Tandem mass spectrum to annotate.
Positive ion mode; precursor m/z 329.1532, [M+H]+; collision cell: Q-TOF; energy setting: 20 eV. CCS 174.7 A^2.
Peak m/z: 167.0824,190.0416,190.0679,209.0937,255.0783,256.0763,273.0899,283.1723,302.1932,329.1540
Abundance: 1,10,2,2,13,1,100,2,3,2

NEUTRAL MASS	328.1448
PRECURSOR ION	C16H18FN6O+
FRAGMENTS	273.0899 C12H10FN6O+, 255.0783 C12H8FN6+, 190.0416 C9H5FN3O+
NEUTRAL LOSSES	C4H8 (butene) to 273.0899
FORMULA	C16H17FN6O
RDBE	11
GROUPS	amide; benzene ring; pyrazole; aryl fluoride
SMILES	CC(C)(C)n1ccc(NC(=O)c2cnn(-c3ccc(F)cc3)n2)n1
